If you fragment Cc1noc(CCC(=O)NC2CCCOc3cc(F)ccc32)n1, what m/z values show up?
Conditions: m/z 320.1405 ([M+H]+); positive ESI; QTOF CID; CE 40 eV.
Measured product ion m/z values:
109.046/48
117.071/4
125.041/22
137.041/3
137.077/20
139.051/4
150.048/4
165.072/100
Ion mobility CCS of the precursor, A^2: 177.8
